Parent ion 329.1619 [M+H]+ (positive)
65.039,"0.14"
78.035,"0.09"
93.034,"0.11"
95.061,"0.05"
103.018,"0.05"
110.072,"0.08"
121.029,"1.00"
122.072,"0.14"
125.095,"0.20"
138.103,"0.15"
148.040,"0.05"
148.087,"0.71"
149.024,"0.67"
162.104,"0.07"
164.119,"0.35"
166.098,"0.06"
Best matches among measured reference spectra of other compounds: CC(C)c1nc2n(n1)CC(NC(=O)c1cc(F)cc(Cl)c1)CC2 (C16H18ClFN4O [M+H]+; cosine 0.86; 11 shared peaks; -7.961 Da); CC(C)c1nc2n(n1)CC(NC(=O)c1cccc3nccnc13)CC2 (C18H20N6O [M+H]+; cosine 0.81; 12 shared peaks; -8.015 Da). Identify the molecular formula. C17H20N4O3. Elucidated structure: CC(C)c1nc2n(n1)CC(NC(=O)c1cccc(C(=O)O)c1)CC2. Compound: 3-{[2-(propan-2-yl)-5H,6H,7H,8H-[1,2,4]triazolo[1,5-a]pyridin-6-yl]carbamoyl}benzoic acid. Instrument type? Bruker timsTOF Pro 2. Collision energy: 60 eV. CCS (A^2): 186.0.
